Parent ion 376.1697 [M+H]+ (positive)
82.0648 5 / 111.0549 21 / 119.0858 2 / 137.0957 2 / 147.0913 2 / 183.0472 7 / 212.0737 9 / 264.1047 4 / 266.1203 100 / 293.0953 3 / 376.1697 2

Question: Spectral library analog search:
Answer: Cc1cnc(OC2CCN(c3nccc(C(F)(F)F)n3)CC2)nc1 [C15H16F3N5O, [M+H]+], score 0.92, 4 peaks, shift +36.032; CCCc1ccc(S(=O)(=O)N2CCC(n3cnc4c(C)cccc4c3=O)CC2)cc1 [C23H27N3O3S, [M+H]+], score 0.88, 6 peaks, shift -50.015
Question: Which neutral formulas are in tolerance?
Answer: C19H25N3O3S (+2.0 ppm), C16H32ClF2NS2 (-2.3 ppm), C17H30NO4PS (-2.4 ppm); 44 CHNOPSFCl formulas within 5 ppm
Question: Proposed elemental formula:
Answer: C19H25N3O3S
Question: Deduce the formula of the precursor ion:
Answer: C19H26N3O3S+
Question: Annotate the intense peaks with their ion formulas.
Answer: 266.1203 C14H20NO2S+; 264.1047 C14H18NO2S+; 212.0737 C10H14NO2S+; 183.0472 C9H11O2S+; 111.0549 C5H7N2O+; 82.0648 C5H8N+
Question: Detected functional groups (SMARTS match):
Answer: sulfonamide, benzene ring, piperidine, pyrimidine
Question: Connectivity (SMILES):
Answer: Cc1cnc(OC2CCN(S(=O)(=O)c3c(C)cc(C)cc3C)CC2)nc1
Question: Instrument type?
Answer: Orbitrap ID-X
Question: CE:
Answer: 15% (normalized)
